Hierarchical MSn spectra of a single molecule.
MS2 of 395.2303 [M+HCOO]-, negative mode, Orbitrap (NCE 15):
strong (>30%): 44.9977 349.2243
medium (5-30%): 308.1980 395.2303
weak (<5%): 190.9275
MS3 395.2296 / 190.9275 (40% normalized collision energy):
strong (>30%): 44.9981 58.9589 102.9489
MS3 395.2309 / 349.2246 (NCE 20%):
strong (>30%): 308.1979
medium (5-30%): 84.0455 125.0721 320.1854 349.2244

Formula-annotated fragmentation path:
C19H31N4O5-, minus CH2O2 gives C18H29N4O3-
Best-fit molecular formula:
C18H30N4O3
Canonical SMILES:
CCc1onc(C)c1NC(=O)NCC1(N2CCOCC2)CCCCC1
